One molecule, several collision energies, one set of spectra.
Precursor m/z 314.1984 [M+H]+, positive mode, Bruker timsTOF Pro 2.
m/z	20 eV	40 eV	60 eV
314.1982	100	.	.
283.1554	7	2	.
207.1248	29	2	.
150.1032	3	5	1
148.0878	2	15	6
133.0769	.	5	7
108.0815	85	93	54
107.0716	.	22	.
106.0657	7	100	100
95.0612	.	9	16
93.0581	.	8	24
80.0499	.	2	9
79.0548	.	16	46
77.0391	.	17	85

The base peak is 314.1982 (C17H24N5O+) when the collision energy is low and 106.0657 (C7H8N+) when it is high.
{"fragments": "207.1248 C10H15N4O+, 148.0878 C8H10N3+, 108.0815 C7H10N+, 106.0657 C7H8N+, 95.0612 C5H7N2+, 93.0581 C6H7N+, 77.0391 C6H5+", "formula": "C17H23N5O", "name": "(3R,4S)-N-methyl-4-(1-methyl-1H-pyrazol-4-yl)-1-[(5-methylpyridin-3-yl)methyl]pyrrolidine-3-carboxamide", "smiles": "O=C(NC)C1CN(Cc2cncc(C)c2)CC1c1cnn(C)c1"}
